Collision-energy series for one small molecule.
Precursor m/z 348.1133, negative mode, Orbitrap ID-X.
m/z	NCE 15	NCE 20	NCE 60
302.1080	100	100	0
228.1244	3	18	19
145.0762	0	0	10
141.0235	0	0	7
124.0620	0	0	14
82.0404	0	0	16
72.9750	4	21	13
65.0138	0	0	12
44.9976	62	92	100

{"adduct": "[M+HCOO]-", "formula": "C14H17N5OS", "name": "2-[(4,6-diaminopyrimidin-2-yl)sulfanyl]-N-(1-phenylethyl)acetamide", "smiles": "C(Sc1nc(N)cc(N)n1)C(=O)NC(C)c1ccccc1"}
